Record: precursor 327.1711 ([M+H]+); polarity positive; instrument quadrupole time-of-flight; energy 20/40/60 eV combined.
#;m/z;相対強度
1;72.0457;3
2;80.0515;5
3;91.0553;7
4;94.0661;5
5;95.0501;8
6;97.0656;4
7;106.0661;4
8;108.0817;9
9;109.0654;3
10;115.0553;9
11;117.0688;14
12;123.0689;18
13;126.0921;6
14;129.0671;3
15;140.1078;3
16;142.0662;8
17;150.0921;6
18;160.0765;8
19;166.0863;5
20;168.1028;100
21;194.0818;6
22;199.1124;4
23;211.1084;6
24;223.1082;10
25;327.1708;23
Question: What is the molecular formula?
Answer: C19H22N2O3
Question: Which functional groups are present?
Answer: urea, benzene ring, morpholine, furan
Question: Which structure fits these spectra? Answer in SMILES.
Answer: Cc1ccc(C2CN(C(=O)NCC3Cc4ccccc43)CCO2)o1
